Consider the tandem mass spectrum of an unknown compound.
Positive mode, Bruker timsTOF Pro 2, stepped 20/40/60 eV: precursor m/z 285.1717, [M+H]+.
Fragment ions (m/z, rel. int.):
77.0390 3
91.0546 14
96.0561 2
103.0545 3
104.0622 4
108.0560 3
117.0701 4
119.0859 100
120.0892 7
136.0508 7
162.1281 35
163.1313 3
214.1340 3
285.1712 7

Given [M+H]+, one obtains M = 285.1717 - 1.0073 = 284.1644 Da.
Mass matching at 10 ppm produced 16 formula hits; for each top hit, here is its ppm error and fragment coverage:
C13H21FN4O2 -1.5 ppm, 93%
C16H20N4O +2.5 ppm, 94%
C9H17FN10 +7.9 ppm, 91%
C13H24N4OS -9.4 ppm, 93%
Coverage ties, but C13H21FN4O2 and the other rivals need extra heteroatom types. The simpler C16H20N4O is right (+2.5 ppm; RDBE 9).
Key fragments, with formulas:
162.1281 C11H16N+, loss of C5H5N3O
136.0508 C6H6N3O+, loss of C10H15N
119.0859 C9H11+, loss of C7H10N4O
117.0701 C9H9+, loss of C7H12N4O
104.0622 C8H8+, loss of C8H13N4O
103.0545 C8H7+, loss of C8H14N4O
91.0546 C7H7+, loss of C9H14N4O; benzyl/tropylium
Hit: 2-{[(3,5-dimethylphenyl)methyl](methyl)amino}-N-(pyridazin-3-yl)acetamide, C16H20N4O, Cc1cc(C)cc(CN(C)CC(=O)Nc2cccnn2)c1
Caveat: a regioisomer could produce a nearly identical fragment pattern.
